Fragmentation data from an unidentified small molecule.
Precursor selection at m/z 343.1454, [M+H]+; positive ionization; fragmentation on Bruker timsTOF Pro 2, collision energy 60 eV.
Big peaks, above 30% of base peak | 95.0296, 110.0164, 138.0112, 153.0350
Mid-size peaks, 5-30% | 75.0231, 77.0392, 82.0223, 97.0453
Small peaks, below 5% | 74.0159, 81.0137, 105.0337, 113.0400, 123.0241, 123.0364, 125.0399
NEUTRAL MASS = 342.1380
PRECURSOR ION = C19H20FN2O3+
FRAGMENTS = 153.0350 C8H6FO2+; 138.0112 C7H3FO2+; 110.0164 C6H3FO+; 97.0453 C6H6F+; 95.0296 C6H4F+
DIAGNOSTIC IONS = 105.0337 = benzoyl
FORMULA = C19H19FN2O3
RDBE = 11
GROUPS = amide, methoxy, benzene ring, pyrrolidine, aryl fluoride
SMILES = COc1ccc(F)cc1C(=O)N1CCC(C(N)=O)(c2ccccc2)C1
